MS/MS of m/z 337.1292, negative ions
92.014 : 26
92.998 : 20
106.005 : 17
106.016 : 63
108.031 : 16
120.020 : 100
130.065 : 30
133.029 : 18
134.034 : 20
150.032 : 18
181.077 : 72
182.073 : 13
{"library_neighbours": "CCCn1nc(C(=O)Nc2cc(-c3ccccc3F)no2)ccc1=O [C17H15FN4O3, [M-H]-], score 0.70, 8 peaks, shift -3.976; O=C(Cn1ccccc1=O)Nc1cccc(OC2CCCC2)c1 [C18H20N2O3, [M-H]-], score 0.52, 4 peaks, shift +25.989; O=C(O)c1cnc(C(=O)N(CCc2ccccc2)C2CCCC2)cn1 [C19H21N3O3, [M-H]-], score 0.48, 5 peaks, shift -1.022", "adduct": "[M-H]-", "neutral_mass": "338.1379", "formula": "C18H18N4O3", "precursor_ion": "C18H17N4O3-", "fragments": "134.034 C6H4N3O-, 130.065 C9H8N-, 120.020 C5H2N3O-, 106.016 C5H2N2O-, 106.005 C4N3O-, 92.014 C5H2NO-", "smiles": "CCCn1nc(C(=O)Nc2cc(-c3ccc(C)cc3)no2)ccc1=O", "instrument": "Bruker timsTOF Pro 2", "collision_energy": "60 eV", "ccs": "204.8"}
